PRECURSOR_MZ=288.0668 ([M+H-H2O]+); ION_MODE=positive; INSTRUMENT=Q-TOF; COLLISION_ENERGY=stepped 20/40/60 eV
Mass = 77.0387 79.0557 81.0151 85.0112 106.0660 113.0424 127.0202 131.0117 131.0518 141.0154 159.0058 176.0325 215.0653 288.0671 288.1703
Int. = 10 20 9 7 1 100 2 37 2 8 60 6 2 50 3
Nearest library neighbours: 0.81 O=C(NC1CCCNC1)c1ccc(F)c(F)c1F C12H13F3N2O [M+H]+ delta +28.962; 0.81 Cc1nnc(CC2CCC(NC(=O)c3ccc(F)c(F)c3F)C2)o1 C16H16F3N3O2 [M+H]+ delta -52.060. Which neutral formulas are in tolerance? C19H7N5 (-0.2 ppm), C13H14F3NO2S (+1.2 ppm), C9H16N5O3PS (-3.5 ppm), C13H17F2NOS2 (-6.1 ppm); 59 CHNOPSFCl formulas within 10 ppm. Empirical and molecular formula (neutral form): C13H14F3NO2S. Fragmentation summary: 176.0325 C7H5F3NO+; 159.0058 C7H2F3O+; 141.0154 C7H3F2O+; 131.0117 C6H2F3+; 113.0424 C6H9S+; 77.0387 C6H5+. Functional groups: amide, alcohol, thioether, benzene ring, aryl fluoride. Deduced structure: O=C(NCC1(O)CCSCC1)c1c(F)ccc(F)c1F.
